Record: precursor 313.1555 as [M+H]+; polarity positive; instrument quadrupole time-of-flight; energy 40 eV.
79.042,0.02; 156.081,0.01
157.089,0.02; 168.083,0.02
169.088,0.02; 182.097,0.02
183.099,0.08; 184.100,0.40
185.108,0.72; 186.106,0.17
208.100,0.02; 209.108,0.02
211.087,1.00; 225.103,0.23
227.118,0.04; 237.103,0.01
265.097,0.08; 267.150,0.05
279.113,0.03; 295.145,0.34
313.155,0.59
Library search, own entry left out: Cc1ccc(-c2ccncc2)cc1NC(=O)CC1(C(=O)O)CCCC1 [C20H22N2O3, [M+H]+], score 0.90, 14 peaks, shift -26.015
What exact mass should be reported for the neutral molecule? 312.1474
Possible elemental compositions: C18H20N2O3 (+2.7 ppm), C15H24ClF3O (+4.6 ppm), C13H26F2N2S2 (-7.4 ppm), C11H17FN8O2 (+7.6 ppm), C15H24N2O3S (-8.1 ppm); 36 CHNOPSFCl formulas within 10 ppm
Neutral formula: C18H20N2O3
Give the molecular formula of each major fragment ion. 295.145 C18H19N2O2+; 225.103 C14H13N2O+; 211.087 C13H11N2O+; 185.108 C12H13N2+; 184.100 C12H12N2+
From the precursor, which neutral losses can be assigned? H2O (water) to 295.145
What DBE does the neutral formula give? 10
Assigned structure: Cc1ccc(-c2ccncc2)cc1NC(=O)CC(C)(C)C(=O)O
